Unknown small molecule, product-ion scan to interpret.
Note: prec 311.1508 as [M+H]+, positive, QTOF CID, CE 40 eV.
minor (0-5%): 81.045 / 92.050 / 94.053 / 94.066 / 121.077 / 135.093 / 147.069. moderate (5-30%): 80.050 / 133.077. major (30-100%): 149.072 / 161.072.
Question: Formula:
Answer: C17H18N4O2
Question: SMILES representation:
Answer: CN1C(=O)CN(C(=O)c2cc(C3CC3)nn2C)c2ccccc21
